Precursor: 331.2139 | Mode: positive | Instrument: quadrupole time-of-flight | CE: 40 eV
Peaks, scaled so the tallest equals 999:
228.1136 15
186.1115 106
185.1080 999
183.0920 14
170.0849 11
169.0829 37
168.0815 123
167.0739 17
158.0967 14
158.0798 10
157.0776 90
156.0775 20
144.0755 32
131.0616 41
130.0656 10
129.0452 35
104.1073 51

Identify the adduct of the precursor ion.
[M+H]+
State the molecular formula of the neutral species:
C18H26N4O2
Which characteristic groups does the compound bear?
alcohol, aniline nitrogen, nitrile, urea, benzene ring, piperidine
Assigned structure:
CC(C)C(CO)NC(=O)NC1CCCN(c2ccccc2C#N)C1
